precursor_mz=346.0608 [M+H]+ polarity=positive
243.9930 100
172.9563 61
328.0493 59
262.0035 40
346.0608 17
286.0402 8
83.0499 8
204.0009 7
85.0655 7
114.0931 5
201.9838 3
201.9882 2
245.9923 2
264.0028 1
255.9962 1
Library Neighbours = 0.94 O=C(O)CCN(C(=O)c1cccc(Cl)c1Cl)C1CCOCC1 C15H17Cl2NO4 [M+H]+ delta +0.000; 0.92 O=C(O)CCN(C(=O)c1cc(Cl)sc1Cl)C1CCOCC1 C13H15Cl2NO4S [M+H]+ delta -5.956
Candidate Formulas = C15H17Cl2NO4 (+0.2 ppm), C17H10F3N3S (-3.6 ppm), C19H8FN3O3 (-4.2 ppm), C14H16FNO4S2 (+8.8 ppm), C9H15ClF2N5O3P (-9.8 ppm); 106 CHNOPSFCl formulas within 10 ppm
Formula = C15H17Cl2NO4
Groups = carboxylic acid; amide; benzene ring; aryl chloride
Smiles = O=C(O)CCN(C(=O)c1cc(Cl)ccc1Cl)C1CCOCC1
Instrument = Bruker timsTOF Pro 2
Collision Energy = 20 eV
Ccs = 170.0
